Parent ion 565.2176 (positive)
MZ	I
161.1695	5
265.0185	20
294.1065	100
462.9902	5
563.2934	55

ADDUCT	[2M+Na]+
NEUTRAL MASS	271.1132
FORMULA	C12H15F2N3O2
PRECURSOR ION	C24H30F4N6NaO4+
INSTRUMENT	Bruker timsTOF Pro 2
COLLISION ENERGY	40 eV
CCS	215.2
